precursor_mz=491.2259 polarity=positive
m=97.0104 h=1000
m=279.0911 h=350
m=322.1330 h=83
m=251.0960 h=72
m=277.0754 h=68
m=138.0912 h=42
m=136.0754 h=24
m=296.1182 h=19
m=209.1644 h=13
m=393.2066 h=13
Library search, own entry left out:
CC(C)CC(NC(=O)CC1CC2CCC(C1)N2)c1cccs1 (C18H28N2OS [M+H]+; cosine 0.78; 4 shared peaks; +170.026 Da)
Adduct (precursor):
[M+H]+
State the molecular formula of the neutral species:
C23H34N6O2S2
Precursor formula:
C23H35N6O2S2+
What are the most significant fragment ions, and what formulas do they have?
322.1330 C14H20N5O2S+, 279.0911 C12H15N4O2S+, 277.0754 C12H13N4O2S+, 251.0960 C11H15N4OS+, 138.0912 C8H12NO+, 97.0104 C5H5S+
Q: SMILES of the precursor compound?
CCCCN(CCNC(=O)C1CCCN(c2nnc(N3CCCC3=O)s2)C1)Cc1cccs1
Instrument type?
Orbitrap ID-X
CE:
NCE 45
